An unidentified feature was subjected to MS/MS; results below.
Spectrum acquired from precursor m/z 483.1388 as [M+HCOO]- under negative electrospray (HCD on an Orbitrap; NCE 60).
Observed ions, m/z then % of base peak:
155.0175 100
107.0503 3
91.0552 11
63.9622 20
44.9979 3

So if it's [M+HCOO]-, the molecule itself is 483.1388 - 44.9982 = 438.1406 Da.
Taking C24H23FN2O3S from the 130 candidates at 5 ppm (-1.7 ppm error, RDBE 14).
Major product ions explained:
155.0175 C7H7O2S-, loss of C18H17FN2O3
91.0552 C7H7-, loss of C18H17FN2O5S
63.9622 O2S-, loss of C25H24FN2O3
Candidate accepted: Cc1ccc(S(=O)(=O)N2CCCc3cc(NC(=O)Cc4ccc(F)cc4)ccc32)cc1, C24H23FN2O3S.
